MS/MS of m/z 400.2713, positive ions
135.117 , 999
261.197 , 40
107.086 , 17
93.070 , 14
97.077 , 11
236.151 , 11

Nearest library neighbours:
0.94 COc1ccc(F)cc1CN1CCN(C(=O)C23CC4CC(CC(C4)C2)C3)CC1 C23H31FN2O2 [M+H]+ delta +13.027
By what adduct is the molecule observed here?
[M+H]+
Molecular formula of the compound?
C22H33N5O2
Which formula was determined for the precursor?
C22H34N5O2+
For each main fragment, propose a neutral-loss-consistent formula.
261.197 C16H25N2O+; 135.117 C10H15+
Compound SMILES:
Cc1cc(NC(=O)CN2CCN(C(=O)C34CC5CC(CC(C5)C3)C4)CC2)n(C)n1
Title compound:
2-[4-(adamantane-1-carbonyl)piperazin-1-yl]-N-(1,3-dimethyl-1H-pyrazol-5-yl)acetamide
MS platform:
Bruker timsTOF Pro 2
Energy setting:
40 eV
CCS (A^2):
201.0
